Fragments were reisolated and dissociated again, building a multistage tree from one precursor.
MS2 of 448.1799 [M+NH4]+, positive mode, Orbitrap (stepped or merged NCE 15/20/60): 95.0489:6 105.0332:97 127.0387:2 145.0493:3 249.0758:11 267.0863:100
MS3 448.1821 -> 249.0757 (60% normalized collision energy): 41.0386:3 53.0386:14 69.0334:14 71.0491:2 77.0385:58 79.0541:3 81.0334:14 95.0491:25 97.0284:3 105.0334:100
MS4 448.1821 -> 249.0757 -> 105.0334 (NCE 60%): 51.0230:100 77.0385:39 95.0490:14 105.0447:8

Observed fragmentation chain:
C19H30NO11+ -(C6H17NO6)-> C13H13O5+ -(C6H8O4)-> C7H5O+
{"formula": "C19H26O11", "class": "Organooxygen compounds / Carbohydrates and carbohydrate conjugates", "smiles": "OCC1OCC(OC2OC(COC(=O)c3ccccc3)C(O)C(O)C2O)C(O)C1O"}
